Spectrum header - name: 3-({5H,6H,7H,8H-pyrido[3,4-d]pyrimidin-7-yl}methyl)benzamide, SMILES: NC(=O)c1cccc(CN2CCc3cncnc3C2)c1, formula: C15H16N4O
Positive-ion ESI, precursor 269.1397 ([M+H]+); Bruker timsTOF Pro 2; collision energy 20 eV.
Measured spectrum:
91.055;3 C7H7+
119.050;100 C8H7O+
134.062;50 C8H8NO+
135.080;3
224.119;2 C14H14N3+
252.114;41 C15H14N3O+
269.141;52 C15H17N4O+
